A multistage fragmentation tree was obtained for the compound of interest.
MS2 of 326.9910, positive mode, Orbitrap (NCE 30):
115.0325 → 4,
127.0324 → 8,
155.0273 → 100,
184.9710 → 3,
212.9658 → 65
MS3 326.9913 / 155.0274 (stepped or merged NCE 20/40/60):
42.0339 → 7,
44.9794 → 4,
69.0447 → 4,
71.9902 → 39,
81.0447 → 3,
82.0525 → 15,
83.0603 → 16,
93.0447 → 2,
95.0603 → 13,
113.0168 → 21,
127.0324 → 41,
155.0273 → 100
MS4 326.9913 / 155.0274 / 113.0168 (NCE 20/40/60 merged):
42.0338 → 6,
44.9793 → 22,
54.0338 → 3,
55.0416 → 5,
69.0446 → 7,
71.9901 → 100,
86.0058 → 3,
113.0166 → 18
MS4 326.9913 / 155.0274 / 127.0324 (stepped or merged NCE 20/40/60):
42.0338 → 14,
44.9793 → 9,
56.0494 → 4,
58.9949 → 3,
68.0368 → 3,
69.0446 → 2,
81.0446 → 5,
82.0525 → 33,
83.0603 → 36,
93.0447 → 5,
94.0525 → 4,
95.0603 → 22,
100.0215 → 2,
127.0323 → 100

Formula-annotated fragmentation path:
C11H12BrN4OS+, minus C5H5BrN2 gives C6H7N2OS+, minus C2H2O gives C4H5N2S+
C11H12BrN4OS+, minus C5H5BrN2 gives C6H7N2OS+, minus CO gives C5H7N2S+
By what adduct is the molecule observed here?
[M+H]+
So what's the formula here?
C11H11BrN4OS
Structure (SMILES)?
Cn1ccnc1SCC(=O)Nc1ccc(Br)cn1
